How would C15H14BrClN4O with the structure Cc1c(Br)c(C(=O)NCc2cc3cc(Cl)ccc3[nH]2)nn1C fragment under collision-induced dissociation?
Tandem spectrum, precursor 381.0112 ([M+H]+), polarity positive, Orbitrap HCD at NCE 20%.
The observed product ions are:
high (above 30% of base peak): m/z 164.0259 [C9H7ClN+]
mid (5-30%): m/z 200.9655 [C6H6BrN2O+] 217.9922 [C6H9BrN3O+] 229.9922 [C7H9BrN3O+]
